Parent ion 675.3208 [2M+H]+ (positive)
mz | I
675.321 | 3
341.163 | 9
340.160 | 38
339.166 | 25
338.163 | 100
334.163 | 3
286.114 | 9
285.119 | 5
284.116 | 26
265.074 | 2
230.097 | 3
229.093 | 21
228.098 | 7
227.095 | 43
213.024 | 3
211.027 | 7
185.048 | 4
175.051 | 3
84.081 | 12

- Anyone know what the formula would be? C17H24ClN3O2
- Can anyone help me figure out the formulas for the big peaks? 338.163 C17H25ClN3O2+; 284.116 C13H19ClN3O2+; 227.095 C11H16ClN2O+
- Exam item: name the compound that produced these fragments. 4-chloro-3-{2-[(cyclopropylmethyl)amino]acetamido}-N-methyl-N-(propan-2-yl)benzamide
- Elucidated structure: CC(C)N(C)C(=O)c1ccc(Cl)c(NC(=O)CNCC2CC2)c1
- MS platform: Bruker timsTOF Pro 2
- Which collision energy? 20/40/60 eV combined
- Collision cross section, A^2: 263.6
